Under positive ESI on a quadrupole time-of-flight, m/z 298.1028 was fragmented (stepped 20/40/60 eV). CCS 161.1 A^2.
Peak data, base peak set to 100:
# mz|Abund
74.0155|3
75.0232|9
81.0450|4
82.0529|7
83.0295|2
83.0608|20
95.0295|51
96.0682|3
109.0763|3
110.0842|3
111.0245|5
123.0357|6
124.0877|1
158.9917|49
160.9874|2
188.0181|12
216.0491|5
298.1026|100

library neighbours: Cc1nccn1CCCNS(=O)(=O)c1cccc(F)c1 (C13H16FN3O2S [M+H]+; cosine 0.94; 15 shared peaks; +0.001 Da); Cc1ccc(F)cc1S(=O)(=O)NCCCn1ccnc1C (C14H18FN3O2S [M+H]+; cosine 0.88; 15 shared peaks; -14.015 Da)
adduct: [M+H]+
formula: C13H16FN3O2S
precursor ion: C13H17FN3O2S+
fragments: 188.0181 C7H7FNO2S+, 158.9917 C6H4FO2S+, 95.0295 C6H4F+, 83.0608 C4H7N2+, 75.0232 C6H3+
groups: sulfonamide, benzene ring, imidazole, aryl fluoride
smiles: Cc1nccn1CCCNS(=O)(=O)c1ccccc1F
